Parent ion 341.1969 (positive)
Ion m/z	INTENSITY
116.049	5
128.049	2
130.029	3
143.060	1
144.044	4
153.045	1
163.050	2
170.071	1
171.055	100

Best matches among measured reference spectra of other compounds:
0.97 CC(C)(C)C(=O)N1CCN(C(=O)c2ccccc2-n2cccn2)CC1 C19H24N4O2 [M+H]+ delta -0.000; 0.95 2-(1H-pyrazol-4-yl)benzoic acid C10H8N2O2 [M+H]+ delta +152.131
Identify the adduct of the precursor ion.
[M+H]+
Exact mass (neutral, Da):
340.1899
Deduce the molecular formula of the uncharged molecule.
C19H24N4O2
Main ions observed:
171.055 C10H7N2O+, 144.044 C9H6NO+, 116.049 C8H6N+
Annotation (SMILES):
C1CC2OCCN(C(=O)c3ccccc3-n3cccn3)C2CN1CC
Which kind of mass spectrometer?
Orbitrap ID-X
Which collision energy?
NCE 60
